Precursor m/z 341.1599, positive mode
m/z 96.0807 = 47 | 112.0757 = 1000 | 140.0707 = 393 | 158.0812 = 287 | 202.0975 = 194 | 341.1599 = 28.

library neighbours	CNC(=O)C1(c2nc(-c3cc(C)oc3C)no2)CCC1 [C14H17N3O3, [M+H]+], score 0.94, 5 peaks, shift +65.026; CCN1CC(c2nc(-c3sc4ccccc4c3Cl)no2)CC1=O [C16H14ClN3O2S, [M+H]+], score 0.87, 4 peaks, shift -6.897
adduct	[M+H]+
neutral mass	340.1535
candidate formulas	C13H29ClN4S2 (+1.2 ppm), C18H20N4O3 (-2.7 ppm), C8H21ClF4N8 (+3.6 ppm); 26 CHNOPSFCl formulas within 5 ppm
formula	C18H20N4O3
groups	amide; lactam; benzene ring
smiles	CNC(=O)C1(c2nc(-c3ccc(N4CCCC4=O)cc3)no2)CCC1
instrument	Orbitrap ID-X
collision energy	20% (normalized)
